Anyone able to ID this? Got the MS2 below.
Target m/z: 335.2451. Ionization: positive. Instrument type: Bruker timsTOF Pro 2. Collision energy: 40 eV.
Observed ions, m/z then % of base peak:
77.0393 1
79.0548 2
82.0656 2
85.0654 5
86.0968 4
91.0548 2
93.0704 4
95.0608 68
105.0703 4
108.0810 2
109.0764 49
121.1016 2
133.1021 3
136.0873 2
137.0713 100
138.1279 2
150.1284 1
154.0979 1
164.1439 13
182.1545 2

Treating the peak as [M+H]+ leaves a neutral of 335.2451 - 1.0073 = 334.2378 Da.
Candidate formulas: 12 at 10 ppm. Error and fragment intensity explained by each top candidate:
C11H30N10S +0.8 ppm, 55%
C18H30N4O2 +2.8 ppm, 98%
C11H27FN10O +7.4 ppm, 58%
C13H28F2N8 -8.0 ppm, 55%
C23H30N2 -9.2 ppm, 57%
Fragment-based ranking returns C18H30N4O2; error = +2.8 ppm, RDBE = 6.
Going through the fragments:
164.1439 C11H18N+, loss of C7H13N3O2
137.0713 C7H9N2O+, loss of C11H22N2O
133.1021 C10H13+, loss of C8H18N4O2
109.0764 C6H9N2+, loss of C12H22N2O2
105.0703 C8H9+, loss of C10H22N4O2
95.0608 C5H7N2+, loss of C13H24N2O2
93.0704 C7H9+, loss of C11H22N4O2
86.0968 C5H12N+, loss of C13H19N3O2
85.0654 C5H9O+, loss of C13H22N4O
Final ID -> CC(C)C1N(C)CC12CC(O)C(NC(=O)CCc1ccn(C)n1)C2 | C18H30N4O2
Chiral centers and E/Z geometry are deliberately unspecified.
